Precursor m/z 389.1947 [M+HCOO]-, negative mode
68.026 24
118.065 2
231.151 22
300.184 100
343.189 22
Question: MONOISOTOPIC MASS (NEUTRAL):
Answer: 344.1961
Question: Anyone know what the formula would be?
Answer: C17H24N6O2
Question: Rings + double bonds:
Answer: 9
Question: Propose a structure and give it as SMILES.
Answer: CC(C)CC(NC(N)=O)C(=O)NCc1ccc(Cn2cncn2)cc1
Question: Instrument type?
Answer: Bruker timsTOF Pro 2
Question: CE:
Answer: 20/40/60 eV combined
Question: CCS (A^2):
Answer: 199.8
